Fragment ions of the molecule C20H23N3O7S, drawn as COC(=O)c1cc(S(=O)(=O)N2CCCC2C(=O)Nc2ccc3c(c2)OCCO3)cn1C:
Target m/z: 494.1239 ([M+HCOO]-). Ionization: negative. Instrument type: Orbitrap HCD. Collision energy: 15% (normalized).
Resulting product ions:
n,mz,int [%],ion
1,44.9976,12.6,CHO2-
2,202.0171,6.9,C7H8NO4S-
3,448.1185,100.0,C20H22N3O7S-
